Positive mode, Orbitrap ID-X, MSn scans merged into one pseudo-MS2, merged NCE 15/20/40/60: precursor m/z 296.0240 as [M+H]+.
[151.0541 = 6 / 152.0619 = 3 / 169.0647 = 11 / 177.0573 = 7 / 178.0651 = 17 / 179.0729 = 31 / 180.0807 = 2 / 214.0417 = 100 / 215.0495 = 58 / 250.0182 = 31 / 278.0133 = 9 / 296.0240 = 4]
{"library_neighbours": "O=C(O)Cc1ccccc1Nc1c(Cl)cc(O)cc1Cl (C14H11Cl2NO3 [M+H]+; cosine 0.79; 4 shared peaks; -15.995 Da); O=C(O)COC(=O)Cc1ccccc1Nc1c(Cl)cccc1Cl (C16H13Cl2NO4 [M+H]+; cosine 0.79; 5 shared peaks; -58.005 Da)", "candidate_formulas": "C14H11Cl2NO2 (+0.1 ppm), C13H5N5O2S (+1.1 ppm), C7H11Cl2N7S (-2.2 ppm); 27 CHNOPSFCl formulas within 5 ppm", "formula": "C14H11Cl2NO2", "precursor_ion": "C14H12Cl2NO2+", "fragments": "278.0133 C14H10Cl2NO+; 250.0182 C13H10Cl2N+; 215.0495 C13H10ClN+; 214.0417 C13H9ClN+; 179.0729 C13H9N+; 178.0651 C13H8N+; 177.0573 C13H7N+", "rdbe": "9", "class": "Benzene and substituted derivatives / Halobenzenes", "smiles": "O=C(O)Cc1ccccc1Nc1c(Cl)cccc1Cl", "name": "diclofenac"}
